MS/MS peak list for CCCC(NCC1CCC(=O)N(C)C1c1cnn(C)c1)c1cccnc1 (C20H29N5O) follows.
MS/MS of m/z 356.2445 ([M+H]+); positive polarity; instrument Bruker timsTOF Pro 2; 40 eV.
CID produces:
92.050,30 <C6H6N+>;
95.061,2 <C5H7N2+>;
106.066,33 <C7H8N+>;
118.065,10 <C8H8N+>;
119.061,3 <C7H7N2+>;
119.073,12 <C8H9N+>;
120.070,9 <C7H8N2+>;
121.077,21 <C7H9N2+>;
131.073,3 <C9H9N+>;
133.077,7 <C8H9N2+>;
134.097,100 <C9H12N+>;
136.112,12 <C9H14N+>;
146.097,7 <C10H12N+>;
161.108,2 <C10H13N2+>;
163.087,10 <C9H11N2O+>;
163.123,99 <C10H15N2+>;
194.130,30 <C10H16N3O+>
CCS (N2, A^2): 187.4
